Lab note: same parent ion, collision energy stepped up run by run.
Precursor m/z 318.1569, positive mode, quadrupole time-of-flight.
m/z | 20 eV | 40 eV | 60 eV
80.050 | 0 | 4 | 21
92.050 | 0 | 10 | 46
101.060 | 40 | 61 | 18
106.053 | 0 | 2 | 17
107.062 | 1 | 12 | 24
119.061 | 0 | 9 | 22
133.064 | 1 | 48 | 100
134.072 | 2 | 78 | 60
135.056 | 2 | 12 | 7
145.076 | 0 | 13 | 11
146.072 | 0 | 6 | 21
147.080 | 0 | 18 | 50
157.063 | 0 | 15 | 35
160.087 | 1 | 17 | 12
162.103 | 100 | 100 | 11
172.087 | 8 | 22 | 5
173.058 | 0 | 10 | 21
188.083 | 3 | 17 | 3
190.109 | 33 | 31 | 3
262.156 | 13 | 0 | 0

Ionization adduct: [M+H]+. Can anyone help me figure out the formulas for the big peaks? 190.109 C9H12N5+, 101.060 C5H9O2+, 92.050 C6H6N+, 80.050 C5H6N+. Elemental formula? C15H19N5O3. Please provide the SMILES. CCc1nnnn1-c1ccccc1NC(=O)C1OCCOC1C.
